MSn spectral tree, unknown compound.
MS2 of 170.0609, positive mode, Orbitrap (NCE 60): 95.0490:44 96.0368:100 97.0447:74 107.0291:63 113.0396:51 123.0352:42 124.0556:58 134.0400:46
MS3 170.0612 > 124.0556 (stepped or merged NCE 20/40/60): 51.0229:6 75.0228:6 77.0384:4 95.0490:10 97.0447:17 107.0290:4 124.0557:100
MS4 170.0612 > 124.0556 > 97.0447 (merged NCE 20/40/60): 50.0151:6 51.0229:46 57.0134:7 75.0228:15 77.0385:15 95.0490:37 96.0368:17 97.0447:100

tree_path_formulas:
C8H9FNO2+ -(CH2O2)-> C7H7FN+ -(CHN)-> C6H6F+
By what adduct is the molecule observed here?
[M+H]+
Anyone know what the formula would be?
C8H8FNO2
Suggested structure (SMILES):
CNc1ccc(F)cc1C(=O)O
